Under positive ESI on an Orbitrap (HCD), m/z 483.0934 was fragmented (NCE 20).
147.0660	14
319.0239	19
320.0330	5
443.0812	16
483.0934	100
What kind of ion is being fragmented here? [M+H]+
Chemical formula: C23H14ClF3N6O
Double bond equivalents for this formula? 18
Structure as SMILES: [O-][n+]1cccc(-c2nc3c(Cl)cccc3cc2C(Nc2ncnc3cccnc23)C(F)(F)F)c1
Any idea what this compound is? Seletalisib
